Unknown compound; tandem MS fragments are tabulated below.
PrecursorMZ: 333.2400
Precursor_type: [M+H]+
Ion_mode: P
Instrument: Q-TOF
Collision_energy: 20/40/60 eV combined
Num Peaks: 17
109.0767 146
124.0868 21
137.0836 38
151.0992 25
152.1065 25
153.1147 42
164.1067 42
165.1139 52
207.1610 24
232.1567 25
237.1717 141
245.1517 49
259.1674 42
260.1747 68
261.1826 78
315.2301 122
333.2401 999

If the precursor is [M+H]+, then M = 333.2400 - 1.0073 = 332.2327 Da.
Filtering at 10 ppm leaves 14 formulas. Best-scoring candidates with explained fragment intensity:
C19H31F3O +0.1 ppm, 38%
C17H28N6O +0.8 ppm, 100%
C14H29FN6O2 -2.6 ppm, 45%
C15H33N4O2P -4.2 ppm, 65%
C16H32N2O5 +4.8 ppm, 68%
Highest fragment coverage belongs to C17H28N6O, which deviates by +0.8 ppm and has RDBE 7.
Fragment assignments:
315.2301 C17H27N6+, loss of water (H2O)
261.1826 C13H21N6+, loss of C4H8O
259.1674 C13H19N6+, loss of C4H10O
245.1517 C12H17N6+, loss of C5H12O
237.1717 C12H21N4O+, loss of C5H8N2
165.1139 C8H13N4+, loss of C9H16N2O
153.1147 C7H13N4+, loss of C10H16N2O
137.0836 C6H9N4+, loss of C11H20N2O
109.0767 C6H9N2+, loss of C11H20N4O
For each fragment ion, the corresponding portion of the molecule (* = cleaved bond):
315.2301 *C(C)(C)CN(CC(*)(C)C)c1nnc(Cn2nc(C)cc2C)n1C
237.1717 *Cc1nnc(N2CC(C)(C)OC(C)(C)C2)n1C
109.0767 *Cn1nc(C)cc1C
Identified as C1(C)(C)CN(c2nnc(Cn3nc(C)cc3C)n2C)CC(C)(C)O1 (molecular formula C17H28N6O).
